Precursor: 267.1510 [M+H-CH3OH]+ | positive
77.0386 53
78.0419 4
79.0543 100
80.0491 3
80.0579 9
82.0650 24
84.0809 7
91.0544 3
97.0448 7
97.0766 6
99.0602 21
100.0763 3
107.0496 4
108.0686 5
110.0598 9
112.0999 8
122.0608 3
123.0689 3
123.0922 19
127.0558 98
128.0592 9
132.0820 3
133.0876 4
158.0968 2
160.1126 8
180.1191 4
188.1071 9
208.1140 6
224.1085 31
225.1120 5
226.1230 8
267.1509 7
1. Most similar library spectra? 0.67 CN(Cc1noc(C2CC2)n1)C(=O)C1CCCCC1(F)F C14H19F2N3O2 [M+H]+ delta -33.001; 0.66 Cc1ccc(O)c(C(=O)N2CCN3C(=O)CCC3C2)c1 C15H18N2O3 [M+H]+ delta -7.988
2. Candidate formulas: C17H27ClO2 (-0.1 ppm), C16H27O3P (+0.5 ppm), C15H23FN2O3 (+2.2 ppm); 25 CHNOPSFCl formulas within 10 ppm
3. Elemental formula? C15H23FN2O3
4. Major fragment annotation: 224.1085 C12H15FNO2+, 127.0558 C7H8FO+, 82.0650 C5H8N+, 79.0543 C6H7+, 77.0386 C6H5+
5. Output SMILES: CNC(=O)C1(COC)CCCN1C(=O)C(F)=C1CCCC1
6. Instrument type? Bruker timsTOF Pro 2
7. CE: 40 eV
8. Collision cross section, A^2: 159.4
